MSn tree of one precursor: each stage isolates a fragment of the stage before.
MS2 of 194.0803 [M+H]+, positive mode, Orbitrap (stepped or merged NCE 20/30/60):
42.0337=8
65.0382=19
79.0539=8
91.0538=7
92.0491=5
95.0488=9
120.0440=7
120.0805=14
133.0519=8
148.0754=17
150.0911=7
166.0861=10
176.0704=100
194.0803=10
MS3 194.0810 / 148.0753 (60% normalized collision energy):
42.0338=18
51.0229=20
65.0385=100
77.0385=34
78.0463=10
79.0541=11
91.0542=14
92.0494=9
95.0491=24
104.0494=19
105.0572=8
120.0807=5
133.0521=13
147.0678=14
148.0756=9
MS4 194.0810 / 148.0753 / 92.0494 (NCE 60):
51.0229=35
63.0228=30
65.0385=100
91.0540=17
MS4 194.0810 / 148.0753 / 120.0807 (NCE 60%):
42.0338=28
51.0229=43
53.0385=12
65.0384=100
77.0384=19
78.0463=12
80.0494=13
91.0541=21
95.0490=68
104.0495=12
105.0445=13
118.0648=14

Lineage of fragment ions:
C10H12NO3+, minus CH2O2 gives C9H10NO+, minus C3H4O gives C6H6N+
C10H12NO3+, minus CH2O2 gives C9H10NO+, minus CO gives C8H10N+
{"formula": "C10H11NO3", "smiles": "CN1CCOc2c(C(=O)O)cccc21"}
